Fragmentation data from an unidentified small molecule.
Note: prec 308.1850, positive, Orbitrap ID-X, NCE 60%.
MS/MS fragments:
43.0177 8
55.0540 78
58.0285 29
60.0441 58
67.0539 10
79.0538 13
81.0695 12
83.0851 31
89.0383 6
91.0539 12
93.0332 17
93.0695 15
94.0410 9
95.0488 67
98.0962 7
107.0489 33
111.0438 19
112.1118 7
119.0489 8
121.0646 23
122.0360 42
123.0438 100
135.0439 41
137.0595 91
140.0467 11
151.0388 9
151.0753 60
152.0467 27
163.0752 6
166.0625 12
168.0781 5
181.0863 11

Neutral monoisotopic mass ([M+H]+): 308.1850 - 1.0073 = 307.1777 Da
There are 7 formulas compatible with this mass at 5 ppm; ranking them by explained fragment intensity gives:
C17H25NO4 -2.1 ppm, 99%
C10H22FN7O3 +3.0 ppm, 52%
C11H26N5O3P +1.3 ppm, 49%
C15H27F2NOS -1.4 ppm, 46%
C10H25N7O2S -4.3 ppm, 44%
The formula C17H25NO4 best accounts for the observed fragments, at -2.1 ppm and RDBE 6.
Fragment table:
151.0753 C9H11O2+, loss of C8H15NO2
137.0595 C8H9O2+, loss of C9H17NO2
123.0438 C7H7O2+, loss of C10H19NO2
95.0488 C6H7O+, loss of C11H19NO3
55.0540 C4H7+, loss of C13H19NO4
Fragment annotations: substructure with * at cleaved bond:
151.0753 *c1ccc(CO)cc1OCC
All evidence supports C17H25NO4 with the connectivity CCOc1cc(CO)ccc1OCC(=O)NC1CCCCC1.
